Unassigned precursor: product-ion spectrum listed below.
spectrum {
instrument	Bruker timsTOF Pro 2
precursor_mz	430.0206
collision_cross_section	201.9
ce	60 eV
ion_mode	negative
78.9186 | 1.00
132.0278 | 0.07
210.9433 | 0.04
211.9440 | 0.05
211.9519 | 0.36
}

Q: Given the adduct [M-H]-, what is the neutral mass? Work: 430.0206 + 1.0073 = 431.0279 Da.
Elemental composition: C19H15BrFN3O3, -0.5 ppm, RDBE 13.
Explaining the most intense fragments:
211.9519 C8H4BrFN-, loss of C11H10N2O3
78.9186 Br-, loss of C19H14FN3O3; bromide
Structural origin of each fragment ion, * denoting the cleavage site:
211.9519 *c1cc2c(F)cc(Br)cc2[nH]1
Solution: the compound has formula C19H15BrFN3O3 and SMILES O=C(NCc1cccc(N2CCOC2=O)c1)c1cc2c(F)cc(Br)cc2[nH]1.
